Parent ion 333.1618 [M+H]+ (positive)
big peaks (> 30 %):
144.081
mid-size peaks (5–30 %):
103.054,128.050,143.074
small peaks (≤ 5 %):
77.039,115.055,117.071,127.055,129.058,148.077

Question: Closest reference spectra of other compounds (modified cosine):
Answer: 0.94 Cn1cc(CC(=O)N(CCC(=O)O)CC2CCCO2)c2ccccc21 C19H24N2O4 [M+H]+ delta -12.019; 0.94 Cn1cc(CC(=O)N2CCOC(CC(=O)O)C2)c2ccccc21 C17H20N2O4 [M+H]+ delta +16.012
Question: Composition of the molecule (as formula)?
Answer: C18H21FN2O3
Question: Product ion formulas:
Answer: 148.077 C6H11FNO2+; 144.081 C7H11FNO+; 143.074 C7H10FNO+; 128.050 C6H7FNO+; 127.055 C7H8FO+; 115.055 C6H8FO+; 77.039 C6H5+
Question: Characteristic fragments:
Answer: 77.039 = phenyl
Question: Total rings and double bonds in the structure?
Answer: 9
Question: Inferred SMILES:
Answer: Cn1cc(CCC(=O)N2CCC(C(F)C(=O)O)C2)c2ccccc21
Question: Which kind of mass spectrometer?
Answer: Bruker timsTOF Pro 2
Question: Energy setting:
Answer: 60 eV
Question: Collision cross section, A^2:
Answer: 174.8
